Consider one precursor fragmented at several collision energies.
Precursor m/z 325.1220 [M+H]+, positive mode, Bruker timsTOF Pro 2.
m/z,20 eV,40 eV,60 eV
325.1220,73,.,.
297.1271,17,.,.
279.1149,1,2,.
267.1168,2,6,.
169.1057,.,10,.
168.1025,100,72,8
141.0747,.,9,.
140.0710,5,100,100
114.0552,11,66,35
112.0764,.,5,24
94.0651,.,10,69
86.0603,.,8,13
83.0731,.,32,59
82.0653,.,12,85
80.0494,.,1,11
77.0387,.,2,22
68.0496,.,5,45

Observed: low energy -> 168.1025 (C9H14NO2+) base peak; high energy -> 140.0710 (C7H10NO2+) base peak.
fragments	297.1271 C14H21N2O3S+, 168.1025 C9H14NO2+, 140.0710 C7H10NO2+, 114.0552 C5H8NO2+, 112.0764 C6H10NO+, 94.0651 C6H8N+, 86.0603 C4H8NO+, 83.0731 C5H9N+
formula	C15H20N2O4S
smiles	O=C1OCCC1N1CCCC(NS(=O)(=O)c2ccccc2)C1
name	N-[1-(2-oxooxolan-3-yl)piperidin-3-yl]benzenesulfonamide
